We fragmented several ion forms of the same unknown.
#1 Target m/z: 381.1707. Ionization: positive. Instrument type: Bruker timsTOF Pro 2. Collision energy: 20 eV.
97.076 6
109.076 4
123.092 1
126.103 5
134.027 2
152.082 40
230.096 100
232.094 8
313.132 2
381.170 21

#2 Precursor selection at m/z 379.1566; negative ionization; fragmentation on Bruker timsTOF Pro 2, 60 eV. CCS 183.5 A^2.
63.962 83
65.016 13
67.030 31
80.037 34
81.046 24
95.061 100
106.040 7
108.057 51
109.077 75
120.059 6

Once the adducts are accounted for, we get 380.1634 from 381.1707 as [M+H]+; 380.1639 from 379.1566 as [M-H]-.
- What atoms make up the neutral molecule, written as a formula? C16H24N6O3S
- Write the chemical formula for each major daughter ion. from the [M-H]- precursor, 109.077 C6H9N2-; 95.061 C5H7N2-; 81.046 C4H5N2-; 67.030 C3H3N2-; 63.962 O2S-
- Resolved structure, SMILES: CCn1cc(C2CS(=O)(=O)CCN2C(=O)NCCCn2cccn2)cn1
- Identity: 3-(1-ethyl-1H-pyrazol-4-yl)-1,1-dioxo-N-[3-(1H-pyrazol-1-yl)propyl]-1lambda6-thiomorpholine-4-carboxamide
